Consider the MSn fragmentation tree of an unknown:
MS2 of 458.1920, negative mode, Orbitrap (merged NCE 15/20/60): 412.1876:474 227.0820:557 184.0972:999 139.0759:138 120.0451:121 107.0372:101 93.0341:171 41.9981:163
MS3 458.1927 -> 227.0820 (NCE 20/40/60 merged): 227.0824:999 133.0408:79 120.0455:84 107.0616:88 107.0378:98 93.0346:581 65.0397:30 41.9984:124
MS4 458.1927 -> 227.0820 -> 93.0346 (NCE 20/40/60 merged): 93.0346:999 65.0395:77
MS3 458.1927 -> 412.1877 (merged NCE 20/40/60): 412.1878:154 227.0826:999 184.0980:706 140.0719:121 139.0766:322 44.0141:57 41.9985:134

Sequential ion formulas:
C23H28N3O7- -(C10H17NO5)-> C13H11N2O2- -(C7H6N2O)-> C6H5O-
C23H28N3O7- -(CH2O2)-> C22H26N3O5-
ADDUCT: [M+HCOO]-
FORMULA: C22H27N3O5
SMILES: NC(=O)c1ccccc1Oc1ccc(NC(=O)NC(CCO)C2CCOCC2)cc1
